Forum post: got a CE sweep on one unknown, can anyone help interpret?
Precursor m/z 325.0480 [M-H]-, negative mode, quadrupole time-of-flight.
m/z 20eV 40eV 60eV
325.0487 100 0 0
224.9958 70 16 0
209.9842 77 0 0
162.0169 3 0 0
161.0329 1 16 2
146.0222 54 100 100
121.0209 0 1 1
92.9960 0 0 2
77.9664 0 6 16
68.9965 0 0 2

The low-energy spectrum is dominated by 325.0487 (C11H12F3N2O4S-), the high-energy spectrum by 146.0222 (C6H3F3N-).
FRAGMENTS	224.9958 C6H4F3N2O2S-, 209.9842 C6H3F3NO2S-, 146.0222 C6H3F3N-, 77.9664 NO2S-
FORMULA	C11H13F3N2O4S
SMILES	CC(C)C(NS(=O)(=O)c1cccnc1C(F)(F)F)C(=O)O
